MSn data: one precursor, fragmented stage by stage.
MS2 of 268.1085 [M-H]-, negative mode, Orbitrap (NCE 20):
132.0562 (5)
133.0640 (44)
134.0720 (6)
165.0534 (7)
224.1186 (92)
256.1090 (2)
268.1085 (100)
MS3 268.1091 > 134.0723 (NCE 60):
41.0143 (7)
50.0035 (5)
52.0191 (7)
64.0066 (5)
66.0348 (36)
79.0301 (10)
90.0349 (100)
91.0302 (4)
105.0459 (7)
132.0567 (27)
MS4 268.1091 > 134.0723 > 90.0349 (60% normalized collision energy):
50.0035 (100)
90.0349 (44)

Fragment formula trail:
C15H14N3O2- -(C8H6O2)-> C7H8N3- -(CH4N2)-> C6H4N-
Q: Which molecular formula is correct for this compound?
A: C15H15N3O2
Q: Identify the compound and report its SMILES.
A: O=C(O)c1cccc(CNc2ncnc3c2CCC3)c1
